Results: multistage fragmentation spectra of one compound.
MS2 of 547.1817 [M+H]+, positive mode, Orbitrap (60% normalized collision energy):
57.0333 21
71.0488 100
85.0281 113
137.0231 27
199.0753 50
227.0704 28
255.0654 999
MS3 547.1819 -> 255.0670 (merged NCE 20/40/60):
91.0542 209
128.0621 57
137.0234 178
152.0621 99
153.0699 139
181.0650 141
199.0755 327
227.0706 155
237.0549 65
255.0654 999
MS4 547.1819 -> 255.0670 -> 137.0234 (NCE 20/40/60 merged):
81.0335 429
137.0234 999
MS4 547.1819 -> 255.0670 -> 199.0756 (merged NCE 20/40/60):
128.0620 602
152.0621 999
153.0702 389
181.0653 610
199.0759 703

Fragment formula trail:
C27H31O12+ -(C12H20O8)-> C15H11O4+ -(C2O2)-> C13H11O2+
1. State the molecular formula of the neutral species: C27H30O12
2. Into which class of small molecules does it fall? Isoflavonoids / Isoflavonoid O-glycosides
3. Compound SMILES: CC1OC(Oc2ccc(-c3coc4cc(OC5OC(C)C(O)C(O)C5O)ccc4c3=O)cc2)C(O)C(O)C1O
